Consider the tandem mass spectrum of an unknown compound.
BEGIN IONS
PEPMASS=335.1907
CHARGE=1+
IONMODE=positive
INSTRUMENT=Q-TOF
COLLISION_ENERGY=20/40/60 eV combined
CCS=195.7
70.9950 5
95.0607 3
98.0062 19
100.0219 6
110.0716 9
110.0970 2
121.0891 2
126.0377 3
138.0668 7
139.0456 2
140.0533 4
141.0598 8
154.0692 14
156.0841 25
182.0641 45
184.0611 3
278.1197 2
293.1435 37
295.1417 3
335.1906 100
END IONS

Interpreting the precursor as [M+H]+ gives M = 335.1907 - 1.0073, i.e. 334.1834 Da.
Formula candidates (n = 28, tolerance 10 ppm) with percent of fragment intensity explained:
C14H27FN4O2S -1.4 ppm, 77%
C17H26N4OS +2.1 ppm, 93%
C15H31N2O2PS -2.9 ppm, 65%
C14H24F2N4O3 +5.3 ppm, 48%
C10H23FN10S +6.7 ppm, 68%
Formula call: C17H26N4OS | +2.1 ppm | RDBE 7
How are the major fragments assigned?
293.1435 C14H21N4OS+, loss of propene (C3H6)
182.0641 C9H12NOS+, loss of C8H15N3
156.0841 C8H14NS+, loss of C9H13N3O
154.0692 C8H12NS+, loss of C9H15N3O
141.0598 C7H11NS+, loss of C10H16N3O
138.0668 C6H8N3O+, loss of C11H19NS
110.0716 C5H8N3+, loss of C12H19NOS
100.0219 C4H6NS+, loss of C13H21N3O
98.0062 C4H4NS+, loss of C13H23N3O
Fragment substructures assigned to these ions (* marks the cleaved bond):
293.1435 *n1nc(C)c(NC(=O)c2sc(C(C)(C)C)nc2C)c1C
182.0641 *C(=O)c1sc(C(C)(C)C)nc1C
156.0841 *c1sc(C(C)(C)C)nc1C
154.0692 *c1sc(C(C)(C)C)nc1C
Pretty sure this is 2-tert-butyl-N-[3,5-dimethyl-1-(propan-2-yl)-1H-pyrazol-4-yl]-4-methyl-1,3-thiazole-5-carboxamide, C17H26N4OS, SMILES Cc1nc(C(C)(C)C)sc1C(=O)Nc1c(C)nn(C(C)C)c1C.
